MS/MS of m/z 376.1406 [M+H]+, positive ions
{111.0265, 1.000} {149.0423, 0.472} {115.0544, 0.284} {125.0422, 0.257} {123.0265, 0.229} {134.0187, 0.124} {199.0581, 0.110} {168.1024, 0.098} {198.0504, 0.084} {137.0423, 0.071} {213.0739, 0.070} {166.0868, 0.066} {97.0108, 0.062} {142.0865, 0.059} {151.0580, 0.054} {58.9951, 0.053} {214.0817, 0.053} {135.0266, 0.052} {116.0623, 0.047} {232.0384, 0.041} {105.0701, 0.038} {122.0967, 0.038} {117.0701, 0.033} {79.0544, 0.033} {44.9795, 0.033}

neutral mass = 375.1327
candidate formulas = C20H25NO2S2 (+1.7 ppm), C14H18N9O2P (+3.2 ppm), C11H23ClFN5O6 (+3.3 ppm); 46 CHNOPSFCl formulas within 5 ppm
formula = C20H25NO2S2
class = Piperidines / Piperidinecarboxylic acids and derivatives
groups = carboxylic acid, tertiary amine, piperidine, thiophene
name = tiagabine
smiles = Cc1ccsc1C(=CCCN1CCCC(C(=O)O)C1)c1sccc1C
instrument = Orbitrap ID-X
collision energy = NCE 60%
